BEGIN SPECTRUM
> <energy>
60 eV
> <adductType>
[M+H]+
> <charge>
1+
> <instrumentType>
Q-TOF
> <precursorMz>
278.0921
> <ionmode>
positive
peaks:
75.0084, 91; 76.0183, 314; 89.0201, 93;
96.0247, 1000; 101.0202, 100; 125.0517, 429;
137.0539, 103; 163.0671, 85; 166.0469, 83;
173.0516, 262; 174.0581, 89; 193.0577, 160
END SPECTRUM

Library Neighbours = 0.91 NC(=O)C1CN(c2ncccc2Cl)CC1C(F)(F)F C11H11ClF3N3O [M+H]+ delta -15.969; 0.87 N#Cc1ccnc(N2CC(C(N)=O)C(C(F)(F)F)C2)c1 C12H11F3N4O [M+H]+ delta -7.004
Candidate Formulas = C6H17F2N5OS2 (+2.0 ppm), C11H11F4N3O (+3.6 ppm), C11H14F3N3S (-4.4 ppm), C9H16N3O5P (+7.5 ppm), C15H16ClNO2 (-7.7 ppm); 31 CHNOPSFCl formulas within 10 ppm
Formula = C11H11F4N3O
Fragments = 193.0577 C10H7F2N2+, 166.0469 C6H7F3NO+, 163.0671 C9H8FN2+, 101.0202 C5H3F2+, 96.0247 C5H3FN+, 89.0201 C4H3F2+, 76.0183 C5H2N+, 75.0084 C5HN+
Smiles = C(N)(=O)C1CN(c2ncccc2F)CC1C(F)(F)F
